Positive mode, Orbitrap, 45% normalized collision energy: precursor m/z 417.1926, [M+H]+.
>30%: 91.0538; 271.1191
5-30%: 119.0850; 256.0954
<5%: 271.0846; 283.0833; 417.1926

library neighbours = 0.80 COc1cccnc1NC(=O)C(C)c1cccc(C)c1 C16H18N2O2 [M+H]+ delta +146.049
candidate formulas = C24H24N4O3 (+1.2 ppm), C14H33N4O6PS (-1.2 ppm), C19H33ClF3O2P (-1.3 ppm), C16H34ClN2O6P (+2.5 ppm); 66 CHNOPSFCl formulas within 5 ppm
formula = C24H24N4O3
precursor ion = C24H25N4O3+
fragments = 271.1191 C14H15N4O2+, 119.0850 C9H11+, 91.0538 C7H7+
smiles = CCC(C(=O)Nc1cc(-c2cn3nc(OC)ccc3n2)ccc1OC)c1ccccc1
